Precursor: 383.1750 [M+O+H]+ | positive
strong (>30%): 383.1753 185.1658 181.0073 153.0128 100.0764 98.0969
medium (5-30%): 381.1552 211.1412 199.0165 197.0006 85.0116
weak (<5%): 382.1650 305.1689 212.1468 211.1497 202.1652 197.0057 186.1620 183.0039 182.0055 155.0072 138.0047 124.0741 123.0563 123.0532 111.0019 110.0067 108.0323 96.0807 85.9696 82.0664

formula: C17H26N4O3S
fragments: 185.1658 C10H21N2O+, 181.0073 C7H5N2O2S+, 153.0128 C6H5N2OS+, 123.0563 C6H7N2O+, 100.0764 C5H10NO+, 98.0969 C6H12N+
diagnostic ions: 100.0764 = methylene-morpholinium
rdbe: 7
groups: tertiary amine, urea, piperidine, morpholine, thiazole
smiles: O=C(Nc1nc2c(s1)COCC2)N1CCCC(CN2CCOCC2)C1
instrument: Bruker timsTOF Pro 2
collision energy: stepped 20/40/60 eV
ccs: 190.3
